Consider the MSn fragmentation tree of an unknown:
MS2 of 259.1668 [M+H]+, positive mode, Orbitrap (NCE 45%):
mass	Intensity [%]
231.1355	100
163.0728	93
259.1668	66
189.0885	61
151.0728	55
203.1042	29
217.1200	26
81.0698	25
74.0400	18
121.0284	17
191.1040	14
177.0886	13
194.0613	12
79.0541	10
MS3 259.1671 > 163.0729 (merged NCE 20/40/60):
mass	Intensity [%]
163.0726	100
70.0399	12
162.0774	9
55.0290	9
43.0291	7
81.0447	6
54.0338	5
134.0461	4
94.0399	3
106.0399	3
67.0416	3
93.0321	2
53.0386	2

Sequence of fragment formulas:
C13H19N6+ -(C7H12)-> C6H7N6+
Q: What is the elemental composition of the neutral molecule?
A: C13H18N6
Q: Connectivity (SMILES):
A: n1nc(N2CC3CCC3C2)n(CC)c1-c1ccn[nH]1
